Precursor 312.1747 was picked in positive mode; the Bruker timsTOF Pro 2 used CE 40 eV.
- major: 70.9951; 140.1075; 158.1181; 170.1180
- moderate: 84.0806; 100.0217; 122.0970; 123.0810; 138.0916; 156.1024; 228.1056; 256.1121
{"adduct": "[M+H]+", "formula": "C15H25N3O2S", "smiles": "CC(C)(C)OC(=O)CCC1CCCCN1Cc1csnn1"}
